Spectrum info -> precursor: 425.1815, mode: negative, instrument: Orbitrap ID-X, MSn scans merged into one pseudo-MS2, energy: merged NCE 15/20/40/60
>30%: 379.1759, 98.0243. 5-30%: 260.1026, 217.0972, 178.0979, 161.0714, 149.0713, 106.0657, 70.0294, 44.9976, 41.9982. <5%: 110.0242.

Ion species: [M+HCOO]-
Neutral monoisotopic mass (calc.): 380.1848
Assign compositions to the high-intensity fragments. 379.1759 C21H23N4O3-, 161.0714 C9H9N2O-, 106.0657 C7H8N-, 98.0243 C4H4NO2-, 41.9982 CNO-
Elemental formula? C21H24N4O3
Functional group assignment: amide; lactam; benzene ring; pyridine
Write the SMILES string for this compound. O=C(CCNC(=O)C1CC(=O)N(Cc2ccccc2)C1)NCc1cccnc1
